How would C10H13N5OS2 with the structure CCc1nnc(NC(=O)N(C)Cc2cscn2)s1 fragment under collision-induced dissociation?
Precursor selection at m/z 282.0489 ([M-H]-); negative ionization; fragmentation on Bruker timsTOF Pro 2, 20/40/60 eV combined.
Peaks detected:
127.0341 100 C5H7N2S-
282.0492 34 C10H12N5OS2-
195.0344 21
112.0099 19 C4H4N2S-
83.9914 2 C3H2NS-
CCS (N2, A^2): 166.5
